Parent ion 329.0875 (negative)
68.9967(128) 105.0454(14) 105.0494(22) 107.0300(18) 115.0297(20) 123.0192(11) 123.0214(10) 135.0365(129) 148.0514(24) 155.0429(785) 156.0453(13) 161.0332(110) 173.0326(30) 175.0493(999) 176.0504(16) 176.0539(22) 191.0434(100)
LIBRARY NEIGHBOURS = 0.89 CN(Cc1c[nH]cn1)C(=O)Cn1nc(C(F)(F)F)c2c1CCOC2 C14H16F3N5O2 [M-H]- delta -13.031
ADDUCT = [M-H]-
FORMULA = C13H13F3N4O3
SMILES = O=C(Cn1nc(C(F)(F)F)c2c1CCOC2)NCc1cocn1
INSTRUMENT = Bruker timsTOF Pro 2
COLLISION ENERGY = 40 eV
CCS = 170.1
